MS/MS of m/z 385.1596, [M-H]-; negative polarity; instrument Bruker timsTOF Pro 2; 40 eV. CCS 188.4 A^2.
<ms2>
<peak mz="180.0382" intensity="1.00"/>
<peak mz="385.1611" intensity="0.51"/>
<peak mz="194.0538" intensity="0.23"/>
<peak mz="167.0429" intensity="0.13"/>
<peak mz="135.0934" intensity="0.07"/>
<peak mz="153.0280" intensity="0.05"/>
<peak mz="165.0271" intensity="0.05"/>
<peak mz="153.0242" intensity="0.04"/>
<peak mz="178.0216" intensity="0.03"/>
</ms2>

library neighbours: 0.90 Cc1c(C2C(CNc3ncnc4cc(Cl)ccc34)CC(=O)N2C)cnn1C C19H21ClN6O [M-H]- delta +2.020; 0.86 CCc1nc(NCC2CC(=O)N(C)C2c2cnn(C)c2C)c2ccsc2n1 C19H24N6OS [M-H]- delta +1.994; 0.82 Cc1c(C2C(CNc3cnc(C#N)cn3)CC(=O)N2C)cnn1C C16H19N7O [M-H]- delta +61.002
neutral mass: 386.1667
formula: C19H20F2N6O
smiles: n1cnc(NCC2CC(=O)N(C)C2c2cnn(C)c2C)c2cc(F)c(F)cc12
